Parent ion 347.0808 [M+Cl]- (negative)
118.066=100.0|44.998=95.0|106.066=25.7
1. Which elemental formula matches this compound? C17H16N2O4
2. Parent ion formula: C17H16ClN2O4-
3. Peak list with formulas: 118.066 C8H8N-; 106.066 C7H8N-; 44.998 CHO2-
4. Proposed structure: O=C(Nc1ccccc1)OCC1CN(c2ccccc2)C(=O)O1
5. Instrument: Orbitrap ID-X
6. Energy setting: NCE 60%
